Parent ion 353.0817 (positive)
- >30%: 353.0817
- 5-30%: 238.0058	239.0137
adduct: [M+Na]+
neutral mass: 330.0926
candidate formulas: C18H18O4S (-0.3 ppm), C16H12F2N4O2 (-1.1 ppm), C13H19ClN4O2S (+2.3 ppm), C12H19N4O3PS (+2.8 ppm), C13H18F4O3S (+3.6 ppm); 41 CHNOPSFCl formulas within 5 ppm
formula: C18H18O4S
fragments: 239.0137 C12H8NaO2S+, 238.0058 C12H7NaO2S+
smiles: CCOC(=O)C(C)(C)Oc1cccc2c3ccccc3[s+]([O-])c12
name: ethyl 2-methyl-2-[(5-oxidodibenzo[b,d]thien-4-yl)oxy]propanoate
instrument: Orbitrap ID-X
collision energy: NCE 20%
